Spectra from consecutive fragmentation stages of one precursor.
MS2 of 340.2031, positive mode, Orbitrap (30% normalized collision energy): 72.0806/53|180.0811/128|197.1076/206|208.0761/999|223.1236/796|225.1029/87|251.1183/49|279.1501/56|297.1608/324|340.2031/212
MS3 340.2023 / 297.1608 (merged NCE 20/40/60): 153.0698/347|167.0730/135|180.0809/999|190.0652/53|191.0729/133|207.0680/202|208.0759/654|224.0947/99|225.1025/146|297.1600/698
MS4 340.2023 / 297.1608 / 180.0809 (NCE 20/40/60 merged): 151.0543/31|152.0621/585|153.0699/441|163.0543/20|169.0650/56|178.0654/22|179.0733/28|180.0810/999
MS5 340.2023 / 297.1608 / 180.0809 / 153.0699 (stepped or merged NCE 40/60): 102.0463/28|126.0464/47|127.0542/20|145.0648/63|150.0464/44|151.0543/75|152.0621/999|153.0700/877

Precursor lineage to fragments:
C20H26N3O2+, minus C2H5N gives C18H21N2O2+, minus C5H11NO2 gives C13H10N+, minus CHN gives C12H9+
Adduct: [M+H]+
Formula: C20H25N3O2
Smiles: CCC(CO)NC(=O)C1C=C2c3cccc4[nH]cc(c34)CC2N(C)C1
Name: methylergonovine
